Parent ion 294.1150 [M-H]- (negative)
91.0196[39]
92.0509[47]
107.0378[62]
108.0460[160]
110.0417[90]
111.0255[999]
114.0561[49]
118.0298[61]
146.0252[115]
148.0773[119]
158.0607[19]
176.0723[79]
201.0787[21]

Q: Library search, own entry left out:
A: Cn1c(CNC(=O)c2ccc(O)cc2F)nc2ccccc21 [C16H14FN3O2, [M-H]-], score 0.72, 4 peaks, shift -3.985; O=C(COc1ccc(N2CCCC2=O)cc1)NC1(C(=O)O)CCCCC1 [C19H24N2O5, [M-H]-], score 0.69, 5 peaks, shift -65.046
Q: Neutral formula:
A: C15H18FNO4
Q: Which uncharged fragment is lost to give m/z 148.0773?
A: C6H7FO3
Q: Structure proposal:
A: CCC(Oc1ccccc1F)C(=O)N1CCC(C(=O)O)C1
Q: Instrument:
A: Bruker timsTOF Pro 2
Q: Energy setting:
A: 40 eV
Q: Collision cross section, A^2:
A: 169.6
